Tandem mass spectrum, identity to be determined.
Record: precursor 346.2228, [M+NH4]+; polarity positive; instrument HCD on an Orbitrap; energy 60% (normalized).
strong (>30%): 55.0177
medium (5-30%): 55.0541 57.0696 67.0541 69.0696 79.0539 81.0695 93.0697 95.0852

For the [M+NH4]+ case the neutral comes to 346.2228 - 18.0338 = 328.1890 Da.
Tolerance 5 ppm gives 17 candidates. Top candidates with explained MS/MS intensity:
C17H28O6 +1.2 ppm, 100%
C18H32OS2 -1.5 ppm, 100%
C18H24N4O2 -2.9 ppm, 100%
Fragment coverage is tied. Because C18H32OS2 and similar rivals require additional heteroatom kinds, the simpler C17H28O6 is chosen (+1.2 ppm; RDBE 4).
Candidate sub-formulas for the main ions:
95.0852 C7H11+, loss of C10H21NO6
93.0697 C7H9+, loss of C10H23NO6
69.0696 C5H9+, loss of C12H23NO6
67.0541 C5H7+, loss of C12H25NO6
57.0696 C4H9+, loss of C13H23NO6; butyl cation
55.0541 C4H7+, loss of C13H25NO6
55.0177 C3H3O+, loss of C14H29NO5
Answer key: Spiculisporic acid (C17H28O6); SMILES CCCCCCCCCCC(C(=O)O)C1(C(=O)O)CCC(=O)O1
